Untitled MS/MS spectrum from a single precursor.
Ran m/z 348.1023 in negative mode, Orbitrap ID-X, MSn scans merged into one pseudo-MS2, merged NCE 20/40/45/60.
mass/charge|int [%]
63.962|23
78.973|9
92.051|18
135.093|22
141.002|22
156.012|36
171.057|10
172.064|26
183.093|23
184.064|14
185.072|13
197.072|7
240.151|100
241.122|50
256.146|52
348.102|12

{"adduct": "[M-H]-", "formula": "C16H19N3O4S", "smiles": "Cc1[nH]c(C2CCN(S(=O)(=O)c3ccccc3)CC2)nc1C(=O)O"}
